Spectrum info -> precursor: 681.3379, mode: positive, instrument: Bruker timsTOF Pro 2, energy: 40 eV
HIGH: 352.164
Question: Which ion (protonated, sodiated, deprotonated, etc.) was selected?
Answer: [2M+Na]+
Question: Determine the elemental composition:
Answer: C18H23N3O3
Question: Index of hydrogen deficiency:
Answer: 9
